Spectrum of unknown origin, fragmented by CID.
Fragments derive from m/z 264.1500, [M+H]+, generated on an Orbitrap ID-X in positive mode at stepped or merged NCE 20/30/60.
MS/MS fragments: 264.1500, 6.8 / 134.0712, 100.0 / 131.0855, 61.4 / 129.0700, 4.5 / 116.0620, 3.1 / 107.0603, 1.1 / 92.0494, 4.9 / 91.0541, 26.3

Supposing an [M+H]+ ion, M works out to 264.1500 - 1.0073 = 263.1427 Da.
Mass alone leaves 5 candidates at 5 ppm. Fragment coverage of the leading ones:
C17H17N3 +1.8 ppm, 100%
C14H18FN3O -2.5 ppm, 100%
C7H15F2N9 +3.3 ppm, 50%
Rather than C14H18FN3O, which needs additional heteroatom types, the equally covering C17H17N3 is selected (+1.8 ppm, RDBE 11).
Identify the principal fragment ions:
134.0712 C7H8N3+, loss of C10H10
131.0855 C10H11+, loss of C7H7N3
129.0700 C10H9+, loss of C7H9N3
116.0620 C9H8+, loss of C8H10N3
91.0541 C7H7+, loss of C10H11N3; benzyl/tropylium
Putative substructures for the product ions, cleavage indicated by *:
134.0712 *Nc1nc2ccccc2[nH]1
131.0855 *C1CCCc2ccccc21
129.0700 *C1CCCc2ccccc21
116.0620 *CCCc1ccccc1*
Chemotaxonomic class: Benzenoids / Tetralins
Output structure c1ccc2c(c1)CCCC2Nc1nc2ccccc2[nH]1, formula C17H17N3.
